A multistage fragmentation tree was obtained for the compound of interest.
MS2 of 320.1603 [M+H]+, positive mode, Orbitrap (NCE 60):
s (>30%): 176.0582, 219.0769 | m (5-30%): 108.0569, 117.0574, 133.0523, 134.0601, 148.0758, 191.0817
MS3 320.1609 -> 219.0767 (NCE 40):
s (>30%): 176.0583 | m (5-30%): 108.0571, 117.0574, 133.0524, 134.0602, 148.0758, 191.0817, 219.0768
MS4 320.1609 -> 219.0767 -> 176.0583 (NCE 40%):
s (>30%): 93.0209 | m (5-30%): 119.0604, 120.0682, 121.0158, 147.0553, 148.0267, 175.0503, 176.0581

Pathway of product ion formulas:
C16H22N3O4+ -(C5H11NO)-> C11H11N2O3+ -(C2H3O)-> C9H8N2O2+
{"formula": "C16H21N3O4", "smiles": "COc1ccc(C(=O)NC2(C)CCOC2)cc1N1CCNC1=O"}
